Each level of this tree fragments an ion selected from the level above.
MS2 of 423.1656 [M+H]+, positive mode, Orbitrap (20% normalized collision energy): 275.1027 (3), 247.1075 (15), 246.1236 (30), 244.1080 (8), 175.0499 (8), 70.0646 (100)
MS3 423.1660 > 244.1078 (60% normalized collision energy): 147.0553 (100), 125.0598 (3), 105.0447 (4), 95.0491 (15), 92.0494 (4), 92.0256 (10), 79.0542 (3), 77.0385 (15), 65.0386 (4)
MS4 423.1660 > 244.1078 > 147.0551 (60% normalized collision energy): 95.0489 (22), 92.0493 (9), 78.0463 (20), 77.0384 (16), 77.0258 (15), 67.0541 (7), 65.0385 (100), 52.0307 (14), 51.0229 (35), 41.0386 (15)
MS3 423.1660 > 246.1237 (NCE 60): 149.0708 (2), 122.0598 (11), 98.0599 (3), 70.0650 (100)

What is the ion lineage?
C22H23N4O5+ -(C9H9NO3)-> C13H14N3O2+ -(C5H7NO)-> C8H7N2O+
C22H23N4O5+ -(C9H7NO3)-> C13H16N3O2+
Formula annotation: C22H22N4O5. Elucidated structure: COc1ccc(-c2noc(C3CCCN3C(=O)Nc3ccc4c(c3)OCCO4)n2)cc1.
